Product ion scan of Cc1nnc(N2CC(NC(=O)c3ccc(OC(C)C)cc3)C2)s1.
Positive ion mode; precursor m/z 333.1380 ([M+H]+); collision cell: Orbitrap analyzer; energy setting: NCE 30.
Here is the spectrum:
95.0603 = 2%
121.0283 = 100%
154.0432 = 15%
163.0753 = 78%
171.0700 = 3%
176.0707 = 4%
218.1177 = 3%
333.1378 = 23%
